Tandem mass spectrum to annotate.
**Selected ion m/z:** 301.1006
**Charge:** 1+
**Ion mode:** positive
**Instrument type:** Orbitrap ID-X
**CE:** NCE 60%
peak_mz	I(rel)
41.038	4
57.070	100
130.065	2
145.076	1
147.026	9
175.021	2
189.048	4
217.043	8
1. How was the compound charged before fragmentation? [M+H]+
2. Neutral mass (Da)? 300.0932
3. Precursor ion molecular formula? C16H17N2O2S+
4. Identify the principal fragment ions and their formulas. 217.043 C11H9N2OS+; 57.070 C4H9+; 41.038 C3H5+
5. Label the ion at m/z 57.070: C4H9+
6. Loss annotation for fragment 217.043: C5H8O
7. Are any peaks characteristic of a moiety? 57.070 = butyl cation
8. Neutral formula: C16H16N2O2S
9. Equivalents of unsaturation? 10
10. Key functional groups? amide; benzene ring; furan; thiazole
11. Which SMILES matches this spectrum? CC(C)(C)C(=O)Nc1nc(-c2cc3ccccc3o2)cs1
